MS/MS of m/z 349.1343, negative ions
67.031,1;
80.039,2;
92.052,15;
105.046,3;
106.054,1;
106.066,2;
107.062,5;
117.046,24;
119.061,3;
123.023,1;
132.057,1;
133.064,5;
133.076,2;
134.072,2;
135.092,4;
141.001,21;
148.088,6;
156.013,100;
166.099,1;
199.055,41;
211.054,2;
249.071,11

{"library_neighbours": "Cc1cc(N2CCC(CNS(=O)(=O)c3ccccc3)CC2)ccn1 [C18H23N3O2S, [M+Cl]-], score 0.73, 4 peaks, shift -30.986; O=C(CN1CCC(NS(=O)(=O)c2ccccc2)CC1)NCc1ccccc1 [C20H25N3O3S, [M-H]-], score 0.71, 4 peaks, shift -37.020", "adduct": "[M-H]-", "formula": "C16H22N4O3S", "name": "N-{2-[(4R)-2-(1H-imidazol-2-yl)-4-methoxypyrrolidin-1-yl]ethyl}benzenesulfonamide", "smiles": "COC1CC(c2ncc[nH]2)N(CCNS(=O)(=O)c2ccccc2)C1", "instrument": "Bruker timsTOF Pro 2", "collision_energy": "40 eV", "ccs": "179.3"}
